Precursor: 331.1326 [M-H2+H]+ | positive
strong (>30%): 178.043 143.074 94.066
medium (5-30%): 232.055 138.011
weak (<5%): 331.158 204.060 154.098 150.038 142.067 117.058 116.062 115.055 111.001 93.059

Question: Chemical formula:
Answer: C17H21ClN4O
Question: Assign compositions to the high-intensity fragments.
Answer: 178.043 C10H9ClN+, 143.074 C10H9N+, 94.066 C6H8N+
Question: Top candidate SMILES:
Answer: Cn1cccc1CNC(=O)NC1CCN(c2ccc(Cl)cc2)C1
Question: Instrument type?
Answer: Bruker timsTOF Pro 2
Question: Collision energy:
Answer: 20/40/60 eV combined
Question: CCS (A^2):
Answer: 258.6
